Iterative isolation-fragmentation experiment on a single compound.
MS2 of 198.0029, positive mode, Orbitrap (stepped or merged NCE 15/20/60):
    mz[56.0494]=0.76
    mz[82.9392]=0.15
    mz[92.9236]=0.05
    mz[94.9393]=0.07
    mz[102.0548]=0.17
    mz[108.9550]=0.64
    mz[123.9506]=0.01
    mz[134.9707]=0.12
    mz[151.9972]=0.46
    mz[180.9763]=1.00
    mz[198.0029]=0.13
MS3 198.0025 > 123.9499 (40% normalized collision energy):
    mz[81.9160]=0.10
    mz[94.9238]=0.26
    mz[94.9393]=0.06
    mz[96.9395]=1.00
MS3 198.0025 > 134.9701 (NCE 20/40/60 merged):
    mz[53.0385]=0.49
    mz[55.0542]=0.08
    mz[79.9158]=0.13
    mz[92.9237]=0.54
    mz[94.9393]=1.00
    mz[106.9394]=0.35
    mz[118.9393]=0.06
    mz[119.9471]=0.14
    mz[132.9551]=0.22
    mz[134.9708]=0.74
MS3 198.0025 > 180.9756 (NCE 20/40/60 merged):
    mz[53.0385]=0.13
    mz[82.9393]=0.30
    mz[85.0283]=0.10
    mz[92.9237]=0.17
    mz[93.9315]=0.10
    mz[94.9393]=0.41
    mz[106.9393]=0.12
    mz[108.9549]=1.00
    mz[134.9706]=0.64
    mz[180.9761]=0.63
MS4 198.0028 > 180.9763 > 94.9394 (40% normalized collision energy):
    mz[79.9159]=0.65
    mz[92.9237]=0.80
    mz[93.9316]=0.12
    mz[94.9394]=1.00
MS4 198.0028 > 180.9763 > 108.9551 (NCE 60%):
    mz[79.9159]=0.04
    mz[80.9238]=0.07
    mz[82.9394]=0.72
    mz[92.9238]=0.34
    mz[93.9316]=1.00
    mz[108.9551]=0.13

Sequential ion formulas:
C5H12NO2Se+ -(CH5NO2)-> C4H7Se+
C5H12NO2Se+ -(H3N)-> C5H9O2Se+ -(C4H6O2)-> CH3Se+
C5H12NO2Se+ -(H3N)-> C5H9O2Se+ -(C3H4O2)-> C2H5Se+
{"adduct": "[M+H]+", "formula": "C5H11NO2Se", "class": "Amino acids, peptides, and analogues", "np_class": "Amino acids and Peptides > Small peptides > Aminoacids", "smiles": "C[Se]CCC(N)C(=O)O", "name": "L-selenomethionine"}
